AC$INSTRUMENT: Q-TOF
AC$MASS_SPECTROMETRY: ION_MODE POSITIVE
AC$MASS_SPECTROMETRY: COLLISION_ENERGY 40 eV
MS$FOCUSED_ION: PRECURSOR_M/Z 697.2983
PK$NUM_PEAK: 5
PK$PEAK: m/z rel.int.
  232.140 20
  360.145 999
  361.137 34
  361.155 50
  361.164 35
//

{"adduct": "[2M+Na]+", "formula": "C17H24ClN3O2"}
